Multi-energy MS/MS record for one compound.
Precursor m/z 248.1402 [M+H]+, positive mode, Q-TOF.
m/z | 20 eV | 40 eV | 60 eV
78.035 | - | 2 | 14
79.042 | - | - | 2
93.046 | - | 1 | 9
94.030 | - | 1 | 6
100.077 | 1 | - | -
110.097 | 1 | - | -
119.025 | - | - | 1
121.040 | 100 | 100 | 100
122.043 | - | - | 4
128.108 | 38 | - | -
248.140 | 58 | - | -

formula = C13H17N3O2
smiles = O=C(Nc1cccnc1)N1CCOCC2(CC2)C1
name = N-(pyridin-3-yl)-5-oxa-8-azaspiro[2.6]nonane-8-carboxamide
